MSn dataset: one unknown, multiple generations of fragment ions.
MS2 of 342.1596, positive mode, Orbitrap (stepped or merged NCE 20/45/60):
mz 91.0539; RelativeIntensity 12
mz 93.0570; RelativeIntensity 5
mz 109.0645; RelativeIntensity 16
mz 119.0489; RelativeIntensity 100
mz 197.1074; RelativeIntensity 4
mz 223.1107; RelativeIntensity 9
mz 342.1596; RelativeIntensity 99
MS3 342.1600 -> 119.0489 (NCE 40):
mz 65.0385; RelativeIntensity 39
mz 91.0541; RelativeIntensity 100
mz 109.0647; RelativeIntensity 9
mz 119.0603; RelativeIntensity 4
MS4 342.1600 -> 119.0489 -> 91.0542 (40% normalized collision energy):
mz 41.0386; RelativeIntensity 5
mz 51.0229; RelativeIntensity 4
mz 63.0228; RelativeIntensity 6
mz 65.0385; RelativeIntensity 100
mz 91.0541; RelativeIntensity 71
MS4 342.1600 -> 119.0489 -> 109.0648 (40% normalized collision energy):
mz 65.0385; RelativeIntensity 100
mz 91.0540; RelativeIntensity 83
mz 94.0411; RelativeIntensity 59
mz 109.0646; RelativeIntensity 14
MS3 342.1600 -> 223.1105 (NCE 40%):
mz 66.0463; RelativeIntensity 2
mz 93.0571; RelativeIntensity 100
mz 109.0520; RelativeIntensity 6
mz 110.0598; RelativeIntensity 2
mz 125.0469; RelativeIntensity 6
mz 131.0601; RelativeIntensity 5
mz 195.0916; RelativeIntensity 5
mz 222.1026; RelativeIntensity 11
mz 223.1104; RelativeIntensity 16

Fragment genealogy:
C22H20N3O+ -(C14H13N3)-> C8H7O+ -(CO)-> C7H7+
C22H20N3O+ -(C8H7O)-> C14H13N3+
Name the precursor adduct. [M+H]+. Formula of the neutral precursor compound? C22H19N3O. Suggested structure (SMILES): Cc1cccc(C(=O)Nc2c(-c3ccccc3)nc3cc(C)ccn23)c1.
